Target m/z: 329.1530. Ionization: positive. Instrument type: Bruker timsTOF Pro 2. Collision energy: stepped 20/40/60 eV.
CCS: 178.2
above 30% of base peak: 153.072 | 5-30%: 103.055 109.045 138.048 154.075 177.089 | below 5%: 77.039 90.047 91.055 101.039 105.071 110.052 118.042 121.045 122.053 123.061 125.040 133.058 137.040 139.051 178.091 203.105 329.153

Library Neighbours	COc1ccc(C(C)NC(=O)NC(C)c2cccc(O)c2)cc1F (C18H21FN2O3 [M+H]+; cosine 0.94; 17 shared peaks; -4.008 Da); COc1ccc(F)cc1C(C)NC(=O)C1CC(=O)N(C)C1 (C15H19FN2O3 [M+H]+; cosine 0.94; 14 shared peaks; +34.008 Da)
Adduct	[M+H]+
Formula	C16H17FN6O
Diagnostic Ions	109.045 = fluorobenzyl
Smiles	n1cnc(NC(C)c2ccc(OC)c(F)c2)c(N)c1-n1cccn1
Name	N4-[1-(3-fluoro-4-methoxyphenyl)ethyl]-6-(1H-pyrazol-1-yl)pyrimidine-4,5-diamine
